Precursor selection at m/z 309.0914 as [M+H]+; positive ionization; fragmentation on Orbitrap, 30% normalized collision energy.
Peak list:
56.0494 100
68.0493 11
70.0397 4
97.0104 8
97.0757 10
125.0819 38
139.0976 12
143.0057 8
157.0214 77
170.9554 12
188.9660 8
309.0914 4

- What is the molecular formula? C14H14ClFN4O
- Proposed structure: O=C(CCc1c(F)cccc1Cl)N1CC(n2ccnn2)C1
